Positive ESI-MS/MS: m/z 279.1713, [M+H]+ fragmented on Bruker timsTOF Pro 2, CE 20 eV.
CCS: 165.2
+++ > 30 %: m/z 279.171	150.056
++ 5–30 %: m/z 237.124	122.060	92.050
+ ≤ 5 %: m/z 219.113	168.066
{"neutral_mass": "278.1630", "precursor_ion": "C15H23N2O3+", "fragments": "237.124 C12H17N2O3+; 150.056 C8H8NO2+; 122.060 C7H8NO+; 92.050 C6H6N+", "neutral_losses": "C3H6 (propene) to 237.124", "formula": "C15H22N2O3", "rdbe": "6", "groups": "amide; methoxy; pyridine; pyrrolidine", "smiles": "COc1cc(C)cnc1C(=O)N1CCC(OC(C)C)C1"}
